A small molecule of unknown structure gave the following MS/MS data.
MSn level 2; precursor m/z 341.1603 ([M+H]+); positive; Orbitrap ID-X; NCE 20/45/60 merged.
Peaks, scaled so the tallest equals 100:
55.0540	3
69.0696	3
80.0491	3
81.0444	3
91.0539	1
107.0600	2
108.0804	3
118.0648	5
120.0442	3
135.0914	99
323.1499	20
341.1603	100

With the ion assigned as [M+H]+, the free molecule has mass 341.1603 - 1.0073 = 340.1530.
Against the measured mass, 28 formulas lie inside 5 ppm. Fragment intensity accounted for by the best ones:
C13H21ClN8O +1.0 ppm, 100%
C12H21N8O2P +1.5 ppm, 100%
C18H20N4O3 -1.5 ppm, 100%
C11H20N10OS -3.5 ppm, 100%
Equal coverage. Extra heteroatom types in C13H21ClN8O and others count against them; C18H20N4O3 stands (-1.5 ppm, RDBE 11).
Assigned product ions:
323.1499 C18H19N4O2+, loss of water (H2O)
108.0804 C7H10N+, loss of C11H11N3O3
These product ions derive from COC(=O)c1ccc(NC(=O)c2cc(N3CCCCC3)ncn2)cc1, molecular formula C18H20N4O3.
